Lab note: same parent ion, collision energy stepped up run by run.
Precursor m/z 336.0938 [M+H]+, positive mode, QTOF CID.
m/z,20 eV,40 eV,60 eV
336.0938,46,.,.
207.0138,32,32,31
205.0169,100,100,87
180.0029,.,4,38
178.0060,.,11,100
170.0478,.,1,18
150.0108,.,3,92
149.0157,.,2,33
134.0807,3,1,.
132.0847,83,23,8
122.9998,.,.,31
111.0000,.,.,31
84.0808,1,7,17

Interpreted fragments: 205.0169 C10H6ClN2O+, 132.0847 C6H14NS+, 111.0000 C6H4Cl+, 84.0808 C5H10N+. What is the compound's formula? C16H18ClN3OS. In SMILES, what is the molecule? CSCC1CCN(C(=O)c2c[nH]nc2-c2ccccc2Cl)C1.
